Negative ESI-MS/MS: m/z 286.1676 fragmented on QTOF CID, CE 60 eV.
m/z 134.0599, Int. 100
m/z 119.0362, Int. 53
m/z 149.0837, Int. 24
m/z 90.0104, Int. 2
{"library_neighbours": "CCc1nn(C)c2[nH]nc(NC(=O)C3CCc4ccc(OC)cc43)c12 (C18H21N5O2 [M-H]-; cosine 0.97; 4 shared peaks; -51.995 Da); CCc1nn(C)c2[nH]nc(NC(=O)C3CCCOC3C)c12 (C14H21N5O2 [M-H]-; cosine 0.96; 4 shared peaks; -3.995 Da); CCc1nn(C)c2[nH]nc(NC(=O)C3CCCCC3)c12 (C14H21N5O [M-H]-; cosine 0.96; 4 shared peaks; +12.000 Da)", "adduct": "[M-H]-", "formula": "C15H21N5O", "precursor_ion": "C15H20N5O-", "fragments": "149.0837 C7H9N4-, 119.0362 C5H3N4-", "smiles": "c1(CC)nn(C)c2[nH]nc(NC(=O)C3CC4CCC3C4)c12", "name": "N-{4-ethyl-6-methyl-1H,6H-[1,2]diazolo[3,4-c]pyrazol-3-yl}bicyclo[2.2.1]heptane-2-carboxamide"}
